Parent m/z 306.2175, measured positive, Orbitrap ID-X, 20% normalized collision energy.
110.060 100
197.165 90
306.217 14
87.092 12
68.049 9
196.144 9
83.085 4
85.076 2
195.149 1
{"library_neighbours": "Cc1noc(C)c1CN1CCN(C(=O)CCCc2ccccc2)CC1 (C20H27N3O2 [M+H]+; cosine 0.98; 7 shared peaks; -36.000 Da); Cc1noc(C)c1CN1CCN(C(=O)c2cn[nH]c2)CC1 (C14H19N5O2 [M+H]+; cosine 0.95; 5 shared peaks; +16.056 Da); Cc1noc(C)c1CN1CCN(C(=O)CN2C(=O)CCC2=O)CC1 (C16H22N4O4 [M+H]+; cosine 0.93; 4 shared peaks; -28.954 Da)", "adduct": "[M+H]+", "formula": "C17H27N3O2", "precursor_ion": "C17H28N3O2+", "rdbe": "6", "smiles": "N1(Cc2c(C)noc2C)CCN(C(=O)C2CCCCC2)CC1"}
